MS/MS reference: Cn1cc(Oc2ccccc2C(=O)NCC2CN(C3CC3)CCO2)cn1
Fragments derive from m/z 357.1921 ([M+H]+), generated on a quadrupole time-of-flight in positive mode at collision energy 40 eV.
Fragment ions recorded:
Major at m/z 201.0663 [C11H9N2O2+].
Moderate at m/z 133.0288 [C8H5O2+]; 146.0604 [C9H8NO+]; 147.0444 [C9H7O2+]; 160.0399 [C9H6NO2+]; 174.0554 [C10H8NO2+].
Minor at m/z 121.0288 [C7H5O2+]; 140.1072 [C8H14NO+].
